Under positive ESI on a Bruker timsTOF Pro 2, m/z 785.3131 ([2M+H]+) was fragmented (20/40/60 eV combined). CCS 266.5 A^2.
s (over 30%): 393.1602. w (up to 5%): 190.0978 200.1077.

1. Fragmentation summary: 190.0978 C10H12N3O+
2. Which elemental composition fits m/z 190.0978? C10H12N3O+
3. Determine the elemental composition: C18H24N4O4S
4. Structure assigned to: 1-{3-[4-(4-ethoxyphenyl)-1H-1,2,3-triazol-1-yl]azetidin-1-yl}-2-(propane-2-sulfonyl)ethan-1-one
5. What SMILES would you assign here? CCOc1ccc(-c2cn(C3CN(C(=O)CS(=O)(=O)C(C)C)C3)nn2)cc1
